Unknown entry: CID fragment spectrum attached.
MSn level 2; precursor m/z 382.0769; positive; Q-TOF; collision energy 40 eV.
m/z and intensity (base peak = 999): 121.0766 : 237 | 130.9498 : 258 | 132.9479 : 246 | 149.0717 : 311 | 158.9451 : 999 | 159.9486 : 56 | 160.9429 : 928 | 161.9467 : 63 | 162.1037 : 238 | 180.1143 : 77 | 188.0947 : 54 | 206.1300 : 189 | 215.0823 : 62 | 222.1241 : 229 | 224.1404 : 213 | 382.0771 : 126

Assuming [M+H]+, what neutral mass results? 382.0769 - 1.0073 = 381.0696 Da.
The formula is C16H20BrN3O3 (+2.2 ppm, RDBE 8).
Annotated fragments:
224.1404 C11H18N3O2+, loss of C5H3BrO
222.1241 C11H16N3O2+, loss of C5H5BrO
206.1300 C11H16N3O+, loss of C5H5BrO2
180.1143 C9H14N3O+, loss of C7H7BrO2
162.1037 C9H12N3+, loss of C7H9BrO3
158.9451 C5H4BrO+, loss of C11H17N3O2
149.0717 C8H9N2O+, loss of C8H12BrNO2
130.9498 C4H4Br+, loss of C12H17N3O3
121.0766 C7H9N2+, loss of C9H12BrNO3
Suggested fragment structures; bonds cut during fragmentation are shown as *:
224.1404 *N(C)C(=O)c1c2c(nn1C)C(C)OC(C)C2
222.1241 *N(C)C(=O)c1c2c(nn1C)C(C)OC(C)C2
158.9451 *Cc1ccc(Br)o1
Solution: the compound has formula C16H20BrN3O3 and SMILES CC1Cc2c(nn(C)c2C(=O)N(C)Cc2ccc(Br)o2)C(C)O1.
